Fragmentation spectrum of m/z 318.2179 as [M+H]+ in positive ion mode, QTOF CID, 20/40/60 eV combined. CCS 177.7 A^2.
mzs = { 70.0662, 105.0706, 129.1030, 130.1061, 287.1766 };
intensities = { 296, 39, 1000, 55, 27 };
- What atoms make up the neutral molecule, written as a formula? C18H27N3O2
- Elucidated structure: CCC(Cc1ccc(C)cc1)NC(=O)N1CCCC1C(=O)NC
